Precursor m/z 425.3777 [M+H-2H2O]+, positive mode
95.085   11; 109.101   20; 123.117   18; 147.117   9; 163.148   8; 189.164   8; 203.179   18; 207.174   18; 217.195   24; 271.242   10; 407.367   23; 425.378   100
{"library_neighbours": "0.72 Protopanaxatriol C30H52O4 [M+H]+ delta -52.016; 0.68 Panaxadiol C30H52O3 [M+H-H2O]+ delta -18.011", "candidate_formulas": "C30H52O3 (-0.2 ppm), C28H54F2S (+0.3 ppm), C25H53ClN4O (+1.7 ppm); 7 CHNOPSFCl formulas within 5 ppm", "formula": "C30H52O3", "fragments": "407.367 C30H47+; 271.242 C20H31+; 217.195 C16H25+; 207.174 C14H23O+; 203.179 C15H23+; 123.117 C9H15+; 109.101 C8H13+; 95.085 C7H11+", "neutral_losses": "H2O (water) to 407.367", "rdbe": "5", "smiles": "CC12CCC3C(C)(C)C(O)CCC3(C)C1CC(O)C1C(C(C)(O)CCC=C(C)C)CCC12C", "name": "Protopanaxadiol", "instrument": "Orbitrap ID-X", "collision_energy": "NCE 20%"}
